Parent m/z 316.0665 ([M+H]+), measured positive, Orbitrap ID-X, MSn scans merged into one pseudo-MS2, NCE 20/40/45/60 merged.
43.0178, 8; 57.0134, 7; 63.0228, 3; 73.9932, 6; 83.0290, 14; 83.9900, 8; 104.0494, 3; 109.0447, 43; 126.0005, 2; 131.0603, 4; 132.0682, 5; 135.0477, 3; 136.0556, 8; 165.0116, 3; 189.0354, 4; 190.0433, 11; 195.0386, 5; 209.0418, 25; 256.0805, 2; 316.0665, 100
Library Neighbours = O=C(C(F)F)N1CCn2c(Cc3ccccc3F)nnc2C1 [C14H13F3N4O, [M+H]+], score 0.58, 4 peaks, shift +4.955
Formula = C14H10FN5OS
Smiles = Cc1oncc1-c1nn2c(Cc3ccccc3F)nnc2s1
